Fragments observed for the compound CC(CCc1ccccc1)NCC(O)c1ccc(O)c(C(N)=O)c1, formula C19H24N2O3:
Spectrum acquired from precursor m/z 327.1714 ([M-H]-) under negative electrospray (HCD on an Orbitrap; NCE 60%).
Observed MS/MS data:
291.149 (8, C19H19N2O-), 266.154 (4, C18H20NO-), 189.066 (4, C10H9N2O2-), 185.071 (5, C11H9N2O-), 176.058 (33, C9H8N2O2-), 175.051 (70, C9H7N2O2-), 171.055 (5, C10H7N2O-), 164.034 (4, C8H6NO3-), 159.055 (6, C9H7N2O-), 158.048 (6, C9H6N2O-), 157.040 (79, C9H5N2O-), 149.047 (45, C8H7NO2-), 146.060 (3, C9H8NO-), 133.053 (13, C8H7NO-), 132.045 (13, C8H6NO-), 131.037 (53, C8H5NO-), 118.029 (8, C7H4NO-), 106.042 (13, C7H6O-), 41.998 (100, CNO-)
